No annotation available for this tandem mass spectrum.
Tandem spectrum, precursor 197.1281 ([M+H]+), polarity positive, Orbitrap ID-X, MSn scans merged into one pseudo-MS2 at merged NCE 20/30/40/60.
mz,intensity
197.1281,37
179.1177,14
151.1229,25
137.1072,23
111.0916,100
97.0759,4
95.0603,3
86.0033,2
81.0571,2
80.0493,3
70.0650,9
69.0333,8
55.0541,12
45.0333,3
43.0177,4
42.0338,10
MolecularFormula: C10H16N2O2
Which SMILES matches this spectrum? Cc1c(C)nn(C(C)CC(=O)O)c1C
